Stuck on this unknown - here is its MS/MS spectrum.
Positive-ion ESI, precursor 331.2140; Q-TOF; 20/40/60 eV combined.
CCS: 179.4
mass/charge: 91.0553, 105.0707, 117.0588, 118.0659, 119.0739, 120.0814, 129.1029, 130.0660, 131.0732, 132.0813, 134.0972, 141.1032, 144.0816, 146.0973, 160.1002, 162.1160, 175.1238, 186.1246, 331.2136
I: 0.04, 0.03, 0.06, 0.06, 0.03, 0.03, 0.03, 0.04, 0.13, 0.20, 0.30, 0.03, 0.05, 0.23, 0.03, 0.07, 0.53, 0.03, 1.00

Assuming [M+H]+, what neutral mass results? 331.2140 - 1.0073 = 330.2067 Da.
19 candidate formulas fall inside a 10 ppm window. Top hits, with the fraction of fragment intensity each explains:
C11H26N10S +1.4 ppm, 89%
C18H26N4O2 +3.5 ppm, 97%
C13H24F2N8 -7.5 ppm, 88%
C11H23FN10O +8.1 ppm, 94%
C23H26N2 -8.7 ppm, 93%
The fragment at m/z 186.1246 argues against C11H23FN10O, since only C18H26N4O2 gives a fit, namely C8H16N3O2+.
Selected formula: C18H26N4O2 (error +3.5 ppm, RDBE 8).
Consistent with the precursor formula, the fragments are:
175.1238 C11H15N2+, loss of C7H12N2O2
162.1160 C10H14N2+, loss of C8H13N2O2
146.0973 C10H12N+, loss of C8H15N3O2
144.0816 C10H10N+, loss of C8H17N3O2
134.0972 C9H12N+, loss of C9H15N3O2
132.0813 C9H10N+, loss of C9H17N3O2
131.0732 C9H9N+, loss of C9H18N3O2
118.0659 C8H8N+, loss of C10H19N3O2
117.0588 C8H7N+, loss of C10H20N3O2
Cleavage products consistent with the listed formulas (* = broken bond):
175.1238 *CN1CCN(C)c2ccccc2C1
162.1160 *N1CCN(C)c2ccccc2C1
146.0973 *CCN(C)c1ccccc1C*
144.0816 *CCN(C)c1ccccc1C*
Annotation: CN1CCN(CC(=O)N2CCCC(C(N)=O)C2)Cc2ccccc21, C18H26N4O2
